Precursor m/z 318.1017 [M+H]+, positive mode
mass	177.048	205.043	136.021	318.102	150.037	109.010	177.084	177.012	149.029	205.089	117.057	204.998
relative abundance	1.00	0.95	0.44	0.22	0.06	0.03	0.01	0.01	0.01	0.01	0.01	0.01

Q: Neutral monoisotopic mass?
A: 317.0946
Q: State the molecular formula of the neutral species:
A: C14H15N5O2S
Q: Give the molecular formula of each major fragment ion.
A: 205.043 C10H9N2OS+, 177.048 C9H9N2S+, 136.021 C7H6NS+
Q: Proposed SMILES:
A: Cc1noc(CNC(=O)CN(C)c2nc3ccccc3s2)n1
Q: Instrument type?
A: Orbitrap ID-X
Q: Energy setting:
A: NCE 20/30/60 merged
